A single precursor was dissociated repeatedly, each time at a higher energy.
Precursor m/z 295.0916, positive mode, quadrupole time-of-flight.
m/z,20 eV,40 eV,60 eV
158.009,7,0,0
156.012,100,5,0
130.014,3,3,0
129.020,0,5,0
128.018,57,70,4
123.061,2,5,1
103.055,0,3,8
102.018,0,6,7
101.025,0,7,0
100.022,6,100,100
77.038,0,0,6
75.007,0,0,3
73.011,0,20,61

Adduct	[M+H]+
Fragments	156.012 C6H6NO2S+
Formula	C14H15FN2O2S
Name	N-[2-(4-fluorophenyl)ethyl]-2-(4-methyl-2-oxo-2,3-dihydro-1,3-thiazol-3-yl)acetamide
Smiles	Cc1csc(=O)n1CC(=O)NCCc1ccc(F)cc1
